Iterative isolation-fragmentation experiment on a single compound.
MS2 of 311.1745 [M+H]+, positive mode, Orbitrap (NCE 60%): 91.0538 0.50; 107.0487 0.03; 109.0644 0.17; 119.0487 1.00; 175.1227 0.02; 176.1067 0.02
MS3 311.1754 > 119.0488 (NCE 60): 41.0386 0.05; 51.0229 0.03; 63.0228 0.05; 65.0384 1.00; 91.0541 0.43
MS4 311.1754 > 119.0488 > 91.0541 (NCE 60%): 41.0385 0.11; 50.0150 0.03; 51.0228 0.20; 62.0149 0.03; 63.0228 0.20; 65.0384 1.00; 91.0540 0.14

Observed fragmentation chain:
C19H23N2O2+ -(C11H16N2O)-> C8H7O+ -(CO)-> C7H7+
- Formula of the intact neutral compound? C19H22N2O2
- Any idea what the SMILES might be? Cc1ccccc1C(=O)NCC(C)NC(=O)c1ccccc1C
- Record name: 2-methyl-N-{1-methyl-2-[(2-methylbenzoyl)amino]ethyl}benzamide
